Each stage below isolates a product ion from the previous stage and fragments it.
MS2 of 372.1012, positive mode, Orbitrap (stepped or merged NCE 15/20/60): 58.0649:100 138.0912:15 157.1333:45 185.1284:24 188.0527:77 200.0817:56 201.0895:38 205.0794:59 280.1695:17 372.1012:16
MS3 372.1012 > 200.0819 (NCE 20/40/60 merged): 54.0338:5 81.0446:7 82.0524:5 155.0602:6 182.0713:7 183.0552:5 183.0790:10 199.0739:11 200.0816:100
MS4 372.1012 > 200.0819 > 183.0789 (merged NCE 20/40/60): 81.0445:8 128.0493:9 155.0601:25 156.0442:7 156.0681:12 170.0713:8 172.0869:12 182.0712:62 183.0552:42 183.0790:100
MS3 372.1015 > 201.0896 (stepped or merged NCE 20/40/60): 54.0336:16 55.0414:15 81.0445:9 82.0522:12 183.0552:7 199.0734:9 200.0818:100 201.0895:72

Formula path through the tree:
C18H18N3O4S+ -(C7H8O3S)-> C11H10N3O+ -(HO)-> C11H9N3+
Fragmented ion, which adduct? [M+H]+. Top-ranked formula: C18H17N3O4S. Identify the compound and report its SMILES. c1cc(S(=O)(=O)Nc2cccnc2Nc2ccc(O)cc2)ccc1OC.
